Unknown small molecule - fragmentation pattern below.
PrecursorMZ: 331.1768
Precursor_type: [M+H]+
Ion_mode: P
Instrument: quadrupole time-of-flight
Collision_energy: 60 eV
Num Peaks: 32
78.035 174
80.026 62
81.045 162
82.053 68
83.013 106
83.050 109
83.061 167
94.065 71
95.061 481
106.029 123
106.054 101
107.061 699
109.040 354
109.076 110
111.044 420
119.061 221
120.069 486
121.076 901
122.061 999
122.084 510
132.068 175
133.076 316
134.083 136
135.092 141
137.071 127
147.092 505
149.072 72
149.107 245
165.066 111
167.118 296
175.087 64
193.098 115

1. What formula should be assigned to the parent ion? C17H23N4O3+
2. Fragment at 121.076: C7H9N2+
3. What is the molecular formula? C17H22N4O3
4. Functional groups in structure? amide; methoxy; pyridine; imidazole
5. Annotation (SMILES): COc1ccc(CNC(=O)C2CCCOC2c2nccn2C)nc1
